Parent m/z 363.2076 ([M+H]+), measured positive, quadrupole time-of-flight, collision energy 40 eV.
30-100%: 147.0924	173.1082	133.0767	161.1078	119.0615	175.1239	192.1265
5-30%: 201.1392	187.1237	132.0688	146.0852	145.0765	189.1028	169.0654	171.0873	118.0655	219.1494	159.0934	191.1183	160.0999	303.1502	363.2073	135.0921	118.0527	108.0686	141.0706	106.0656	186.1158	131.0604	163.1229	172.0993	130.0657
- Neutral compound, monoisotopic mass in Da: 362.1994
- Determine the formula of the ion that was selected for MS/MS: C23H27N2O2+
- Which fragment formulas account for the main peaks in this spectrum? 201.1392 C13H17N2+, 192.1265 C11H16N2O+, 175.1239 C11H15N2+, 173.1082 C11H13N2+, 161.1078 C10H13N2+, 147.0924 C9H11N2+, 133.0767 C8H9N2+, 119.0615 C7H7N2+
- How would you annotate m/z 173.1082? C11H13N2+
- Seeing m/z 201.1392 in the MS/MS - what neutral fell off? C10H10O2
- Provide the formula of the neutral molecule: C23H26N2O2
- In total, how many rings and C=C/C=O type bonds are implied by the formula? 12
- What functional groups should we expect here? alcohol, aniline nitrogen, benzene ring, piperidine
- Structural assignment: OC1CCN(c2ccccc2NCCOc2ccc3ccccc3c2)CC1
